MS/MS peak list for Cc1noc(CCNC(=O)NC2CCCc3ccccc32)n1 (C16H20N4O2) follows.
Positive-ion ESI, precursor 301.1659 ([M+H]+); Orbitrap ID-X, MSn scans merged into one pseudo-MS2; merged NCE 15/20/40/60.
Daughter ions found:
42.0339, 8% C2H4N+
55.0178, 22% C3H3O+
56.0131, 9% C2H2NO+
57.0447, 14% C2H5N2+
65.0385, 16%
69.0446, 8% C3H5N2+
70.0286, 19% C3H4NO+
83.0239, 9% C3H3N2O+
91.0541, 75% C7H7+
98.0236, 7%
99.0552, 21% C4H7N2O+
111.0552, 19% C5H7N2O+
115.0541, 9% C9H7+
116.0619, 9% C9H8+
128.0619, 16% C10H8+
128.0818, 24% C5H10N3O+
129.0697, 8% C10H9+
131.0854, 100% C10H11+
154.0610, 53% C6H8N3O2+
171.0878, 58% C6H11N4O2+
